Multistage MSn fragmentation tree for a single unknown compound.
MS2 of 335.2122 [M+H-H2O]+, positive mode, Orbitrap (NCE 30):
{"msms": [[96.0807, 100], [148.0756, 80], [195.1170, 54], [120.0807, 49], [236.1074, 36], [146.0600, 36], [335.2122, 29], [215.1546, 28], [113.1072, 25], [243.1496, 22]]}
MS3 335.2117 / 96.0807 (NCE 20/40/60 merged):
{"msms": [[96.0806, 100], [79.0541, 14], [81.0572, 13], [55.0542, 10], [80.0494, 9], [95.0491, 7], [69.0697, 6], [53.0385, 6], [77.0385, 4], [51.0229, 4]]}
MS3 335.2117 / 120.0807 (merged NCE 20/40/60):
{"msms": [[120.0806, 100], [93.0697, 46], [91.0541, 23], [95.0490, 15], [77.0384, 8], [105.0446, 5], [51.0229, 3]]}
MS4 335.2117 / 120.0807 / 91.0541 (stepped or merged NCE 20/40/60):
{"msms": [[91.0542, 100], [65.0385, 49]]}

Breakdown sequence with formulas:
C22H27N2O+, minus C16H17NO gives C6H10N+
C22H27N2O+, minus C14H17NO gives C8H10N+, minus CH3N gives C7H7+
- Formula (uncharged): C22H28N2O2
- Annotation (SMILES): Cc1ccc(C(O)(C(=O)NNC2CCCCC2)c2ccc(C)cc2)cc1
